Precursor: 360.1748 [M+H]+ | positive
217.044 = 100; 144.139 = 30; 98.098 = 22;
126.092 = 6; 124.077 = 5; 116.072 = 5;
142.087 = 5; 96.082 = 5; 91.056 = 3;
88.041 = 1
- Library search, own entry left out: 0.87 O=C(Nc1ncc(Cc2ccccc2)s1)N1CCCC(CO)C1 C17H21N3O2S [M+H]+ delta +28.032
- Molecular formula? C19H25N3O2S
- Which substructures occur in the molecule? urea; benzene ring; piperidine; thiazole
- Can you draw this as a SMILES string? CCOCC1CCCN(C(=O)Nc2ncc(Cc3ccccc3)s2)C1
- Which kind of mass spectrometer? Bruker timsTOF Pro 2
- CE: 40 eV
- CCS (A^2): 186.2
